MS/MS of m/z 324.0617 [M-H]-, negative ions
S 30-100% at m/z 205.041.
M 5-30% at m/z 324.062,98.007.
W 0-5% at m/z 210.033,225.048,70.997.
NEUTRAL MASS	325.0697
FORMULA	C14H13F2N3O2S
FRAGMENTS	210.033 C8H8N3O2S-; 205.041 C10H6FN2O2-; 98.007 C4H4NS-
GROUPS	amide, benzene ring, thiazole, aryl fluoride
SMILES	Cc1ncsc1C(=O)NCCNC(=O)c1ccc(F)cc1F
NAME	2,4-difluoro-N-{2-[(4-methyl-1,3-thiazol-5-yl)formamido]ethyl}benzamide
INSTRUMENT	Bruker timsTOF Pro 2
COLLISION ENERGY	20 eV
CCS	170.8
